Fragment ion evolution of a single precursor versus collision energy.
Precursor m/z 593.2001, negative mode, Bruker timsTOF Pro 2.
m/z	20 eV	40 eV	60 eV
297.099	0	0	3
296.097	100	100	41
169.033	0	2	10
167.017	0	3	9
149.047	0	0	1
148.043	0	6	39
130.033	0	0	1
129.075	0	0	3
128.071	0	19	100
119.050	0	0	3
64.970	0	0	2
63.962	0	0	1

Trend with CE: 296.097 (C14H18NO4S-) dominant early, 128.071 (C6H10NO2-) dominant late.
{"adduct": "[2M-H]-", "fragments": "296.097 C14H18NO4S-, 169.033 C8H9O2S-, 148.043 C5H10NO2S-, 128.071 C6H10NO2-", "formula": "C14H19NO4S", "smiles": "O=C(O)C1CCN(S(=O)(=O)CCc2ccccc2)CC1"}
